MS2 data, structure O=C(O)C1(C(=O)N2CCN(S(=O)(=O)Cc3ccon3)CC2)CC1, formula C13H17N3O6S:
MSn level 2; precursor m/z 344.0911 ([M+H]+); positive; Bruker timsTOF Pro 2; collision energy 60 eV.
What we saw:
mz        rel_int   ion
=============================
83.061    57        C4H7N2+
84.069    27        C4H8N2+
85.076    75        C4H9N2+
87.092    38        C4H11N2+
95.013    100       C5H3O2+
113.024   27        C5H5O3+
125.072   24        C6H9N2O+
163.088   60        C9H11N2O+
Ion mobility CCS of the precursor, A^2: 168.6
